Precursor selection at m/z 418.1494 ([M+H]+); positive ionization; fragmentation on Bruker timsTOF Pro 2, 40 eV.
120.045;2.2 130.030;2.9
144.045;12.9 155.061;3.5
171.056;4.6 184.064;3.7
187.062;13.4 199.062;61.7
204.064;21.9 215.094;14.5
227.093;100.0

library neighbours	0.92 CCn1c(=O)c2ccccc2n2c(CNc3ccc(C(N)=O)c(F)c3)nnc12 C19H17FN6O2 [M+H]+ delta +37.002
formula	C20H18F3N5O2
smiles	CCn1c(=O)c2ccccc2n2c(CNc3ccccc3OCC(F)(F)F)nnc12
